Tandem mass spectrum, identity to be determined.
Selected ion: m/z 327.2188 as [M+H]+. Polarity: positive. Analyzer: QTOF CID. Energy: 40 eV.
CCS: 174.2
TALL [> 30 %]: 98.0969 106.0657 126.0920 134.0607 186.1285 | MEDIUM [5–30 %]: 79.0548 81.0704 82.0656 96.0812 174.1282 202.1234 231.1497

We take [M+H]+, so the intact neutral weighs 327.2188 - 1.0073 = 326.2115 Da.
Within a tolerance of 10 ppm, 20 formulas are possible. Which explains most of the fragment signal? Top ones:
C19H26N4O +2.6 ppm, 100%
C9H24F2N10O +3.9 ppm, 72%
C12H23FN10 +7.4 ppm, 78%
Anyone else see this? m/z 126.0920 fits C7H12NO+ from C19H26N4O but nothing from C12H23FN10.
With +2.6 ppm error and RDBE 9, C19H26N4O fits the fragments better than the alternatives.
With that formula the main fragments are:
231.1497 C14H19N2O+, loss of C5H8N2
202.1234 C13H16NO+, loss of C6H11N3
186.1285 C13H16N+, loss of C6H11N3O
134.0607 C8H8NO+, loss of C11H19N3
126.0920 C7H12NO+, loss of C12H15N3
106.0657 C7H8N+, loss of C12H19N3O
98.0969 C6H12N+, loss of C13H15N3O
96.0812 C6H10N+, loss of C13H17N3O
82.0656 C5H8N+, loss of C14H19N3O
It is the C19H26N4O compound drawn as Cc1cc(C)n(CC2CCCCN2C(C(N)=O)c2ccccc2)n1.
